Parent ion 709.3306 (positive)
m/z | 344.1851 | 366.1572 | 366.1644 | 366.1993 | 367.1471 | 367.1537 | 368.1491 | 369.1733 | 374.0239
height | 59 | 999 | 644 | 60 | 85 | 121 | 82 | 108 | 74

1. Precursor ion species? [2M+Na]+
2. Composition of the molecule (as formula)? C19H22FN3O2
3. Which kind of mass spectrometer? Bruker timsTOF Pro 2
4. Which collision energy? 40 eV
5. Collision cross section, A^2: 255.0
